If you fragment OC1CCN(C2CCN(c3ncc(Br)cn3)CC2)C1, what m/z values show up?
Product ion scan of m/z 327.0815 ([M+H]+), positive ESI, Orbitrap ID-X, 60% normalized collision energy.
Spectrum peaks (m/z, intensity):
m/z 55.054[4] C4H7+;67.054[3] C5H7+;70.065[2] C4H8N+;133.063[2] C7H7N3+;173.966[5] C4H5BrN3+;174.950[4];183.950[3] C5H3BrN3+;185.966[100] C5H5BrN3+;197.966[2] C6H5BrN3+;211.982[60] C7H7BrN3+;237.998[2] C9H9BrN3+;240.013[29] C9H11BrN3+.
